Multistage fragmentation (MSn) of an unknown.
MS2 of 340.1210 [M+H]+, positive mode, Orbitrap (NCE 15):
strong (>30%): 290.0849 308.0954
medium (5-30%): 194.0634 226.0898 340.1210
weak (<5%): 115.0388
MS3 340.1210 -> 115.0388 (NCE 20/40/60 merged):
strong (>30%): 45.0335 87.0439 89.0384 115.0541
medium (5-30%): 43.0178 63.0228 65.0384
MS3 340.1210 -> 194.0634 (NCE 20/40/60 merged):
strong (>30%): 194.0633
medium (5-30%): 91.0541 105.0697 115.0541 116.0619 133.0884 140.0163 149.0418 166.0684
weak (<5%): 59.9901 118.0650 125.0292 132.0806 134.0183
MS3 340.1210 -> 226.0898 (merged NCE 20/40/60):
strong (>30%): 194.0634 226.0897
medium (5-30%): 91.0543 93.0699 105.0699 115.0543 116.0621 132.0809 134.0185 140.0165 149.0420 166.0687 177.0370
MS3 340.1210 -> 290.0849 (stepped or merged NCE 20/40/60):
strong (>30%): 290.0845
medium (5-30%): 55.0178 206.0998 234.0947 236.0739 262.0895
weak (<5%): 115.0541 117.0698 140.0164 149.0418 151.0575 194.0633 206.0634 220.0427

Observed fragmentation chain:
C16H22NO5S+ -(C11H15NO2S)-> C5H7O3+
C16H22NO5S+ -(C6H10O4)-> C10H12NOS+
C16H22NO5S+ -(C5H6O3)-> C11H16NO2S+
C16H22NO5S+ -(CH6O2)-> C15H16NO3S+
Proposed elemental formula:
C16H21NO5S
Structural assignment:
COC(=O)c1c(NC(=O)CCCC(=O)O)sc2c1CCCCC2
